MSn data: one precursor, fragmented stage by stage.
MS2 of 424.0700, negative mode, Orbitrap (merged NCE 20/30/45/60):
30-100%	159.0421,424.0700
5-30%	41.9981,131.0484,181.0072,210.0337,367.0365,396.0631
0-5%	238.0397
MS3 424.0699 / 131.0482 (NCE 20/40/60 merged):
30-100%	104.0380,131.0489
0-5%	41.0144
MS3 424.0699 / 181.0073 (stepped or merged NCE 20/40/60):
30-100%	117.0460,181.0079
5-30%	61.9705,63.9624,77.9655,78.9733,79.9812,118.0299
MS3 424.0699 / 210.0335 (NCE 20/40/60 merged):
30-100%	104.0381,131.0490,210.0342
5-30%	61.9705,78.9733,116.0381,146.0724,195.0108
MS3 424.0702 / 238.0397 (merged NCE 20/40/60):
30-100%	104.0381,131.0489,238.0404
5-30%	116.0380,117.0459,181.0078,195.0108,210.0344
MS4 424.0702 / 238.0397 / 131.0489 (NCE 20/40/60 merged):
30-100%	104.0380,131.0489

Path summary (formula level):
C17H13F3N5O3S-, minus C9H5F3O gives C8H8N5O2S-
1. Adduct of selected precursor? [M-H]-
2. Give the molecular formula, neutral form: C17H14F3N5O3S
3. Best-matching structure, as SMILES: Cn1nnnc1-c1cccc(S(=O)(=O)NC(=O)Cc2ccc(C(F)(F)F)cc2)c1
